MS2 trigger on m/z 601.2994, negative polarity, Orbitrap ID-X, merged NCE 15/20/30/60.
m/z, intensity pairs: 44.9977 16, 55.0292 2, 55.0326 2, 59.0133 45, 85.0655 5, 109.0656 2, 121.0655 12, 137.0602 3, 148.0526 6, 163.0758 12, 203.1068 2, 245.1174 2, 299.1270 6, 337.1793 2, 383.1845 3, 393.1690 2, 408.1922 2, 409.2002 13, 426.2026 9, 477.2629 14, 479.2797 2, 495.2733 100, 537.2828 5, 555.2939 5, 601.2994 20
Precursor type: [M+HCOO]-
What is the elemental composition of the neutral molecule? C32H44O8
Connectivity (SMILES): C1(=O)C(O)=CC2C(=CCC3C2(C)C(=O)CC2(C)C(C(C)(O)C(=O)C=CC(C)(C)OC(C)=O)C(O)CC32C)C1(C)C
Title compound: Cucurbitacin E
